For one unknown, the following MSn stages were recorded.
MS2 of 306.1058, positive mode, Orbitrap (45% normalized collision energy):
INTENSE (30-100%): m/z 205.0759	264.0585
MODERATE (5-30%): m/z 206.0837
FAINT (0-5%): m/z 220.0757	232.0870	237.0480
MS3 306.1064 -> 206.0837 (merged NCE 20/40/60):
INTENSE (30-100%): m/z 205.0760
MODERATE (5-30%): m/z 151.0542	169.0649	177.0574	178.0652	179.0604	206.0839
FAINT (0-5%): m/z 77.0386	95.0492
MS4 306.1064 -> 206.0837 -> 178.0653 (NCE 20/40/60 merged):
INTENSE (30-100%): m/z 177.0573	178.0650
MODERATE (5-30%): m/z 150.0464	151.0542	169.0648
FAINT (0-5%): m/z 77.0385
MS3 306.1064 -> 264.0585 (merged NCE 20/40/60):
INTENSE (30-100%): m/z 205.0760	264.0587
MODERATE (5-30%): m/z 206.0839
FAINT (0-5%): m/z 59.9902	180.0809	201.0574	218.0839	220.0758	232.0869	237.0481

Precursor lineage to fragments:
C18H16N3S+ -(C3H6)-> C15H10N3S+
Adduct: [M+H]+
Formula: C18H15N3S
Smiles: CCCSc1nnc2c3ccccc3c3ccccc3c2n1
